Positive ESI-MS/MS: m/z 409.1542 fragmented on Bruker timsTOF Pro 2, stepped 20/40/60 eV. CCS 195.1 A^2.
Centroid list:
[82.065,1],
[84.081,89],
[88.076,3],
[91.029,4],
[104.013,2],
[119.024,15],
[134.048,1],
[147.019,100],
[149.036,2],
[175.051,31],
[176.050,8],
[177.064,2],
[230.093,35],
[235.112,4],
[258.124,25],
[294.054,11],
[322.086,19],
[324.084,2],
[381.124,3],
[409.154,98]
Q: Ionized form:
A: [M+H]+
Q: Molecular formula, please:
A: C18H24N4O5S
Q: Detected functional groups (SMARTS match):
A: amide; sulfonamide; pyridine; piperidine; morpholine
Q: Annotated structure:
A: CCc1noc2ncc(C(=O)N3CCCC(S(=O)(=O)N4CCOCC4)C3)cc12
